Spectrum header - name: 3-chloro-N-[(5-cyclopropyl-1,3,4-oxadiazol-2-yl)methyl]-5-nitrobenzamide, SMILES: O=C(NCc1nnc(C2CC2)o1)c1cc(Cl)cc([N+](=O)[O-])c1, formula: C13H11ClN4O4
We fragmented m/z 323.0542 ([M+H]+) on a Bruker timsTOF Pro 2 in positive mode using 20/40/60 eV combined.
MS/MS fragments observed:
323.0545 / 648
266.0328 / 23
183.9803 / 1000
137.9875 / 533
125.9874 / 39
123.0560 / 110
111.0560 / 22
109.9923 / 399
75.0234 / 29
CCS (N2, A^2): 179.9
